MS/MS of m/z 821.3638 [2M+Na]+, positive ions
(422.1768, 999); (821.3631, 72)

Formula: C21H23F2N5O
Fragments: 422.1768 C21H23F2N5NaO+
Instrument: Bruker timsTOF Pro 2
Collision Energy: 20 eV
Ccs: 273.2
